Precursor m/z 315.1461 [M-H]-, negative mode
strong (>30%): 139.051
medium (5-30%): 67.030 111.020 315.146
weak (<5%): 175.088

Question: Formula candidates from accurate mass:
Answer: C16H20N4O3 (-0.5 ppm), C11H23F3N4OS (-3.4 ppm), C16H20F4N2 (-9.1 ppm), C12H24N6S2 (+9.5 ppm); 37 CHNOPSFCl formulas within 10 ppm
Question: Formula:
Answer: C16H20N4O3
Question: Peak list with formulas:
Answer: 175.088 C10H11N2O-; 139.051 C6H7N2O2-; 111.020 C4H3N2O2-; 67.030 C3H3N2-
Question: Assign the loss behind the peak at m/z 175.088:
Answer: C6H8N2O2
Question: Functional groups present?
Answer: ester, amide, piperidine, pyrazole
Question: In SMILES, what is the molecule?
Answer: CCOC(=O)c1cnn(C2CCCN(C(=O)c3ccc[nH]3)C2)c1
Question: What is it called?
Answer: ethyl 1-[1-(1H-pyrrole-2-carbonyl)piperidin-3-yl]-1H-pyrazole-4-carboxylate
Question: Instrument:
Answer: Bruker timsTOF Pro 2
Question: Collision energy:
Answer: stepped 20/40/60 eV
Question: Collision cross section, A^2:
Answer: 175.0
